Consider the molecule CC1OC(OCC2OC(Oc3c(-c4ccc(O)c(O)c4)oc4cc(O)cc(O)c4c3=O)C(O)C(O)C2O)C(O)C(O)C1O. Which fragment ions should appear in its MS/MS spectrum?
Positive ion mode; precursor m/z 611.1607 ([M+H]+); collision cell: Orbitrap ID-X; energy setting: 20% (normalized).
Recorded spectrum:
<pre>
71.0488 -- 25 = C4H7O+;
85.0280 -- 61 = C4H5O2+;
129.0543 -- 54 = C6H9O3+;
303.0502 -- 999 = C15H11O7+;
465.1034 -- 21 = C21H21O12+
</pre>
